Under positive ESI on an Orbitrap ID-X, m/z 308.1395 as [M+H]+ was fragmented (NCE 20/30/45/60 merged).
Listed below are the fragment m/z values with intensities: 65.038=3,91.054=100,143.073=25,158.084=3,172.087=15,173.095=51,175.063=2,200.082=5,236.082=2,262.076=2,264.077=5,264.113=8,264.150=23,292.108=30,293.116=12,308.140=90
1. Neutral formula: C18H17N3O2
2. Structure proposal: Cc1cc(NNC(=O)OCc2ccccc2)c2ccccc2n1
3. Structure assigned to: benzyl 2-(2-methyl-4-quinolinyl)hydrazinecarboxylate
